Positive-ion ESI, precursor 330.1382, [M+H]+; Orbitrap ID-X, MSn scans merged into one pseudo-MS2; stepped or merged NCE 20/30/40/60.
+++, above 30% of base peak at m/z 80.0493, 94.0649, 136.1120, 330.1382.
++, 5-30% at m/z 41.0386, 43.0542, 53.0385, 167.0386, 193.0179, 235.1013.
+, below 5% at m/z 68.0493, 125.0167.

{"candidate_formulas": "C16H19N5OS (-0.3 ppm), C13H17F2N5O3 (+3.0 ppm), C10H22Cl2FN7 (+3.5 ppm), C11H14F3N9 (-4.6 ppm); 22 CHNOPSFCl formulas within 5 ppm", "formula": "C16H19N5OS", "fragments": "167.0386 C6H7N4S+; 136.1120 C9H14N+; 94.0649 C6H8N+; 80.0493 C5H6N+; 41.0386 C3H5+", "smiles": "CC(C)CC(C(=O)Nc1n[nH]c(-c2cccs2)n1)n1cccc1"}
